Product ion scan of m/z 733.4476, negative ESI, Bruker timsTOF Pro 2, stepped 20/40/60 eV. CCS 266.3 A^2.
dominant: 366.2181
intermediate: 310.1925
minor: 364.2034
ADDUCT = [2M-H]-
NEUTRAL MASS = 367.2260
FORMULA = C22H29N3O2
FRAGMENTS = 366.2181 C22H28N3O2-, 310.1925 C19H24N3O-
SMILES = CCC(=O)N1CCCC(C(=O)Nc2c(C(C)C)c(C)nc3ccccc23)C1
NAME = N-[2-methyl-3-(propan-2-yl)quinolin-4-yl]-1-propanoylpiperidine-3-carboxamide
